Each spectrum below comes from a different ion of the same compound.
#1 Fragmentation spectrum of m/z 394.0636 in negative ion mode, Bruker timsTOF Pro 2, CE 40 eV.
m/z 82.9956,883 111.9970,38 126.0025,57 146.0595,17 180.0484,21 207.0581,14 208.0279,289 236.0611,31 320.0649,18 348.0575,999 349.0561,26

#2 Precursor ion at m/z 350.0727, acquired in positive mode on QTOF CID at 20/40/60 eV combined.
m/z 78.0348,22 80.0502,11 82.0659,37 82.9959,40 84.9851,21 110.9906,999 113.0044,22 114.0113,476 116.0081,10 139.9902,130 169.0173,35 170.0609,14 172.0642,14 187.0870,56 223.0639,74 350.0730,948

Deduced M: 349.0654 from 394.0636 as [M+HCOO]-, 349.0654 from 350.0727 as [M+H]+.
Q: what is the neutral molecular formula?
C16H16ClN3O2S
Identify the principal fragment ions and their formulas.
from the [M+HCOO]- precursor, 348.0575 C16H15ClN3O2S-, 236.0611 C11H11ClN3O-, 208.0279 C9H7ClN3O-, 126.0025 C5H4NOS-, 82.9956 C4H3S-
Compound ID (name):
N-[1-(3-chloropyridine-4-carbonyl)piperidin-4-yl]thiophene-3-carboxamide
Which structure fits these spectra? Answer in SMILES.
O=C(NC1CCN(C(=O)c2ccncc2Cl)CC1)c1ccsc1
